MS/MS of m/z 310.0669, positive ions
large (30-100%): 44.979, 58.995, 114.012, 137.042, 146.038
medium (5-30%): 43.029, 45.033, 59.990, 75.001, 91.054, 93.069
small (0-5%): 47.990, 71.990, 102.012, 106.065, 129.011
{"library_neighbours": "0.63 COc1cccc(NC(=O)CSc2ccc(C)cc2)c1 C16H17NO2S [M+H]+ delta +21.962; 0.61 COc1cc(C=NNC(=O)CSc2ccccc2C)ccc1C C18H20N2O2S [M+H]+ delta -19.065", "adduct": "[M+H]+", "formula": "C13H15N3O2S2", "fragments": "146.038 C4H8N3OS+, 137.042 C8H9S+, 114.012 C3H4N3S+, 91.054 C7H7+, 59.990 CH2NS+, 58.995 C2H3S+, 45.033 C2H5O+, 44.979 CHS+", "rdbe": "8", "groups": "amide; methoxy; thioether; benzene ring", "smiles": "COCc1nnc(NC(=O)CSc2ccc(C)cc2)s1", "instrument": "Orbitrap ID-X", "collision_energy": "NCE 60%"}
